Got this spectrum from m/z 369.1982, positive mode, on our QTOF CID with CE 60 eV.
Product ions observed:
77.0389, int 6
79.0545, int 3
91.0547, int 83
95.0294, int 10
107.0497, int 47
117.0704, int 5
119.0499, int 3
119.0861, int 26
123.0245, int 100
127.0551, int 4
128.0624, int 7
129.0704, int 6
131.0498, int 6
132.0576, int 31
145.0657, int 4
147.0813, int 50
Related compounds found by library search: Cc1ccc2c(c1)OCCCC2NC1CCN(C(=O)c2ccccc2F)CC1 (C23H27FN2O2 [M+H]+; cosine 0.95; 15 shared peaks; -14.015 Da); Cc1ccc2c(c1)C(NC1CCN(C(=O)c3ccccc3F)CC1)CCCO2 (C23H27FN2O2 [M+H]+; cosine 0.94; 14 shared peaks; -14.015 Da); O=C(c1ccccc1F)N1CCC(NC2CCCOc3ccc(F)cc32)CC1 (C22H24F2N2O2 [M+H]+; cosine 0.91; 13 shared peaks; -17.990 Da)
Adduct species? [M+H]+
Write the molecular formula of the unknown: C22H25FN2O2
Sum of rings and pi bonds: 11
Proposed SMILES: O=C(c1ccccc1F)N1CCC(NC2CCCOc3ccccc32)CC1
